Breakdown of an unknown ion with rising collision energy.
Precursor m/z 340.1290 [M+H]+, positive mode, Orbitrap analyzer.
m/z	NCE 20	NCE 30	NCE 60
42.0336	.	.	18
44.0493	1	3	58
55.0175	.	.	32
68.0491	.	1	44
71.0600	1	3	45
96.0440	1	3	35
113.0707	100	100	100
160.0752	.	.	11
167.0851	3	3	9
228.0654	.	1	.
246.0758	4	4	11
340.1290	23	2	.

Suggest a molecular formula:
C18H17N3O4
Inferred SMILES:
O=c1c(C(=O)Nc2onc(C)c2C)c(O)c2cccc3c2n1CCC3
